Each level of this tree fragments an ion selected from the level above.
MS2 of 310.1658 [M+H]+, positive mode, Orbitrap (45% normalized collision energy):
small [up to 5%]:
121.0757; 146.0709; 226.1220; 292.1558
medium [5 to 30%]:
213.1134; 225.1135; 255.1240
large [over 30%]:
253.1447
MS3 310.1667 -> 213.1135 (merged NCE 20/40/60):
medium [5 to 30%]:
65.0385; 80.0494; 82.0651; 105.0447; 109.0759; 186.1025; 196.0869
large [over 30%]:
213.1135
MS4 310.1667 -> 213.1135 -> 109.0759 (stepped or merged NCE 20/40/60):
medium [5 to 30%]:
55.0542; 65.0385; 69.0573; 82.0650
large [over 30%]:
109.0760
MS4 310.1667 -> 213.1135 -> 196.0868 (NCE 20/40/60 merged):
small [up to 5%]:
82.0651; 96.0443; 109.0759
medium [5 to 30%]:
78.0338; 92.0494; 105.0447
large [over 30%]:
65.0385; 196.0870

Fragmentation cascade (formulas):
C17H20N5O+ -(C5H7NO)-> C12H13N4+ -(H3N)-> C12H10N3+
Determine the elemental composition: C17H19N5O
Give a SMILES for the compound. c1cncc(-c2nc3c(c(NCC4CC(C)=NO4)n2)CCC3)c1
